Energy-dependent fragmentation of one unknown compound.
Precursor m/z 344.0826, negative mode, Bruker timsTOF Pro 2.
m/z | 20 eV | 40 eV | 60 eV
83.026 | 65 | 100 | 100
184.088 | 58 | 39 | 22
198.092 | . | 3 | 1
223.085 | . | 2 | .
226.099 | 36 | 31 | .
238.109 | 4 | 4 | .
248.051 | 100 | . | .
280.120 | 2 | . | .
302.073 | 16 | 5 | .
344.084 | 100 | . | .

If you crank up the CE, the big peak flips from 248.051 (C11H10N3O2S-) to 83.026 (C3H3N2O-).
Q: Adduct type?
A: [M-H]-
Q: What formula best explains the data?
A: C15H15N5O3S
Q: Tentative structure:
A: C1CCc2cc(-c3n[nH]c(S(=O)(=O)Cc4noc(C)n4)n3)ccc21
